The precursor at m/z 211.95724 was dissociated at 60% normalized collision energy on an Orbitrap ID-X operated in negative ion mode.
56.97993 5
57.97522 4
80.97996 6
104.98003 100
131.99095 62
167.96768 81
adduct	[M-H]-
neutral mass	212.9651
candidate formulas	C4H2F3N3S2 (+1.4 ppm), C7H4NO3PS (-2.0 ppm), C5H2ClF2NO4 (+2.2 ppm), C8H4ClNO2S (-2.9 ppm)
formula	C8H4ClNO2S
smiles	O=C(O)c1csc2ncc(Cl)cc12
name	5-chlorothieno[2,3-b]pyridine-3-carboxylic acid
